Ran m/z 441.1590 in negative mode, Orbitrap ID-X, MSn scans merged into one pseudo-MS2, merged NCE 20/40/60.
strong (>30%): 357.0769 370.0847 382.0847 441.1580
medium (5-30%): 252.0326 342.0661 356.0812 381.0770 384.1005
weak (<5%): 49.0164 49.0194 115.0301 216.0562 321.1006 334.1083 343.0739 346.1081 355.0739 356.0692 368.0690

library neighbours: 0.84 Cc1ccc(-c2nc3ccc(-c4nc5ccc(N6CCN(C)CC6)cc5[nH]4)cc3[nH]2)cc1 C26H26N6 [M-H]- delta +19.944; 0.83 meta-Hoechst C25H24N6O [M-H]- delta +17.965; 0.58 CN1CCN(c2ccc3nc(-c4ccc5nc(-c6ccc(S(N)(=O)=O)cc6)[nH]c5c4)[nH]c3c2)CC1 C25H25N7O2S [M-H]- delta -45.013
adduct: [M-H]-
candidate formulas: C15H28F5N2O5P (+1.5 ppm), C25H23ClN6 (-2.3 ppm), C14H28ClFN8O3S (-3.4 ppm); 109 CHNOPSFCl formulas within 5 ppm
formula: C25H23ClN6
class: Phenylbenzimidazoles
smiles: CN1CCN(c2ccc3nc(-c4ccc5nc(-c6ccc(Cl)cc6)[nH]c5c4)[nH]c3c2)CC1
name: 2'-(4-Chlorophenyl)-6-(4-methylpiperazin-1-yl)-1H,3'H-2,5'-bibenzimidazole
